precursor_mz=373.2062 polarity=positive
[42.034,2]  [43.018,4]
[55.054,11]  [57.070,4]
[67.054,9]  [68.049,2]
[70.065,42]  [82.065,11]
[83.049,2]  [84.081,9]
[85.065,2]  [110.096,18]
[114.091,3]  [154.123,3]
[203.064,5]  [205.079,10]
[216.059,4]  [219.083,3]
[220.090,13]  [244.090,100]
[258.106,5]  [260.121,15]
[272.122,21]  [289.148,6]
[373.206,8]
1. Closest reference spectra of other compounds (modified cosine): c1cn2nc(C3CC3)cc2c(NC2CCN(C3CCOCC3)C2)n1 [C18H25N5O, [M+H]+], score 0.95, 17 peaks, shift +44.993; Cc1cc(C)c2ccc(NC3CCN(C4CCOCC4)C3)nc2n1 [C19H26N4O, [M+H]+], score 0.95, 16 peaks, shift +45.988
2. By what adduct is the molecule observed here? [M+H]+
3. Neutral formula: C20H28N4OS
4. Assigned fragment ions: 272.122 C15H18N3S+, 260.121 C14H18N3S+, 244.090 C13H14N3S+, 110.096 C7H12N+, 70.065 C4H8N+
5. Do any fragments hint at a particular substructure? 70.065 = pyrrolinium (proline/pyrrolidine immonium)
6. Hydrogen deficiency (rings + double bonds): 9
7. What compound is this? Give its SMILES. c12c(NC3CCN(C4CCOCC4)C3)nc(C)nc1sc1c2CCCC1
8. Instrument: Orbitrap ID-X
9. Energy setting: NCE 60
